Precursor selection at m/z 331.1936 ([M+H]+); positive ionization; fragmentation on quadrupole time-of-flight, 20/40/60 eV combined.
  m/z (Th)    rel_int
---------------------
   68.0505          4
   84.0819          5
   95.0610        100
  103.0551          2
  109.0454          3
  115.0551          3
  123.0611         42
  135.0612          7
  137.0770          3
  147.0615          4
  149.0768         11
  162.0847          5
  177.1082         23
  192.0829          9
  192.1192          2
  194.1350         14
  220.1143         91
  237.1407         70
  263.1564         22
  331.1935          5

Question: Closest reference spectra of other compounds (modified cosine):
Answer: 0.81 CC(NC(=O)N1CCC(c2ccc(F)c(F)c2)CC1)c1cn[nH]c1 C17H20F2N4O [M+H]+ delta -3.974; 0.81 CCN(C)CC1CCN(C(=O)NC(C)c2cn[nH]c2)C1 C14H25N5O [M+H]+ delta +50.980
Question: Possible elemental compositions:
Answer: C18H23FN4O (+2.2 ppm), C12H28ClFN4O3 (+8.9 ppm), C9H27ClN8O3 (-9.5 ppm); 29 CHNOPSFCl formulas within 10 ppm
Question: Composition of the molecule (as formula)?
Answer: C18H23FN4O
Question: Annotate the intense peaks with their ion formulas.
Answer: 263.1564 C15H20FN2O+; 237.1407 C13H18FN2O+; 220.1143 C13H15FNO+; 194.1350 C12H17FN+; 192.0829 C11H11FNO+; 177.1082 C12H14F+; 149.0768 C10H10F+; 123.0611 C8H8F+
Question: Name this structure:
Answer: 4-(4-fluoro-2-methylphenyl)-N-[1-(1H-pyrazol-4-yl)ethyl]piperidine-1-carboxamide
Question: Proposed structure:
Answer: Cc1cc(F)ccc1C1CCN(C(=O)NC(C)c2cn[nH]c2)CC1
